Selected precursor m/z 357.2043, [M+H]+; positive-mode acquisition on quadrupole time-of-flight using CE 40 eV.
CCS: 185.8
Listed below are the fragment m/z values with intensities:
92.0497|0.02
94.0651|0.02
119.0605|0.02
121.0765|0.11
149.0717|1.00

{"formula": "C18H24N6O2", "smiles": "CN(C)c1ccncc1C(=O)NCC1CCC(c2nc(C3CC3)n[nH]2)O1"}
